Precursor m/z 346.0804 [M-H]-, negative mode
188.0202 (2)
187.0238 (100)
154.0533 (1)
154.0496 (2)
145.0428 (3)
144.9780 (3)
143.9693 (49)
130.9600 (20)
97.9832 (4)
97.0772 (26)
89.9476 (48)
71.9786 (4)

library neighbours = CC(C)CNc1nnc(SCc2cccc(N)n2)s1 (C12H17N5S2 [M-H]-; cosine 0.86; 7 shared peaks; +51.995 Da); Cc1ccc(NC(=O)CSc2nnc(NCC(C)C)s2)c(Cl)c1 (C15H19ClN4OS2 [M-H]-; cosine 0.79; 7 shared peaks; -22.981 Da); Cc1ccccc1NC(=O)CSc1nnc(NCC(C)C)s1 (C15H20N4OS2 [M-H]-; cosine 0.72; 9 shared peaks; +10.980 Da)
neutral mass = 347.0875
formula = C15H17N5OS2
fragments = 143.9693 C3H2N3S2-, 130.9600 C2HN3S2-, 97.9832 C2N3S-
groups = thioether, benzene ring
smiles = CC(C)CNc1nnc(SCc2nnc(-c3ccccc3)o2)s1
name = N-(2-methylpropyl)-5-{[(5-phenyl-1,3,4-oxadiazol-2-yl)methyl]sulfanyl}-1,3,4-thiadiazol-2-amine
instrument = Bruker timsTOF Pro 2
collision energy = 60 eV
ccs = 182.2
